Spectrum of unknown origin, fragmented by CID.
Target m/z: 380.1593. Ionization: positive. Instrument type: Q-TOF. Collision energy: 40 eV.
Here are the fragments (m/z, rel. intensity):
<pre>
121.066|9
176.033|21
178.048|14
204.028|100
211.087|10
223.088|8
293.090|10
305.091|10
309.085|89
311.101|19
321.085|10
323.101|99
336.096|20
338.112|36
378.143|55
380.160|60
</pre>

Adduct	[M+H]+
Neutral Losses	C3H6 (propene) to 338.112
Formula	C19H20F3N3O2
Smiles	CCCN1Cc2cccc(NC(=O)c3ccnc(OCC(F)(F)F)c3)c2C1
